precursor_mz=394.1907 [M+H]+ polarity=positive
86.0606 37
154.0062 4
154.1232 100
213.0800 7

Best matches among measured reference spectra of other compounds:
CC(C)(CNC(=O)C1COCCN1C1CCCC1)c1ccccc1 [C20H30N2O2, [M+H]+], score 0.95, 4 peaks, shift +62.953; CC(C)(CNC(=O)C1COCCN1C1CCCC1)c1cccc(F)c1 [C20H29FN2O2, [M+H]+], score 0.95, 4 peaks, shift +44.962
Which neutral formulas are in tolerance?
C10H29ClFN9O2S (-0.8 ppm), C18H25ClFN7 (-2.5 ppm), C20H28ClN3O3 (+3.8 ppm), C17H30Cl2FN5 (-7.1 ppm), C22H29ClFNO2 (-9.3 ppm); 81 CHNOPSFCl formulas within 10 ppm
What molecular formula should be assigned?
C20H28ClN3O3
Major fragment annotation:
213.0800 C10H14ClN2O+, 154.1232 C9H16NO+, 154.0062 C7H5ClNO+, 86.0606 C4H8NO+
Structure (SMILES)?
CCCNC(=O)c1ccc(NC(=O)C2COCCN2CC2CCC2)cc1Cl
Instrument:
Bruker timsTOF Pro 2
Collision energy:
40 eV
